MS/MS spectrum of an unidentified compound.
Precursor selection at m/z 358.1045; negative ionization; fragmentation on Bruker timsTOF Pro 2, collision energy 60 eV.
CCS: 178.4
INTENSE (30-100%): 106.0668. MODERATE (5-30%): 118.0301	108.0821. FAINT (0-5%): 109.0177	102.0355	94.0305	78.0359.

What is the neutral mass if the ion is [M-H]-? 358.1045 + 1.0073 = 359.1118 Da.
92 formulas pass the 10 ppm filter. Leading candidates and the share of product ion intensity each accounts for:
C17H17N3O6 +0.1 ppm, 100%
C15H19F2N3O3S +0.7 ppm, 100%
C10H17N9O4S -1.8 ppm, 100%
C15H17ClF3N5 -1.9 ppm, 100%
C18H13N7O2 -3.6 ppm, 100%
Tied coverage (C15H19F2N3O3S / C17H17N3O6). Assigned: C15H19F2N3O3S | +0.7 ppm | RDBE 7
The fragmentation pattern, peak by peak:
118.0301 C7H4NO-, loss of C8H14F2N2O2S
108.0821 C7H10N-, loss of C8H8F2N2O3S
This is N-[(1-cyanocyclohexyl)methyl]-2-(2,2-difluoroethoxy)pyridine-3-sulfonamide (C15H19F2N3O3S): N#CC1(CNS(=O)(=O)c2cccnc2OCC(F)F)CCCCC1
